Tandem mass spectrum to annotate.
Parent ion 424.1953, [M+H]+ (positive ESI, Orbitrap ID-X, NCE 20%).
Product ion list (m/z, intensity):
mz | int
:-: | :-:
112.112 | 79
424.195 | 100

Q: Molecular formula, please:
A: C20H24F3N5O2
Q: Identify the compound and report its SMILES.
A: CC1CCCCN1CC(=O)Nc1ccc(F)c(NC(=O)c2cnn(C)c2C(F)F)c1
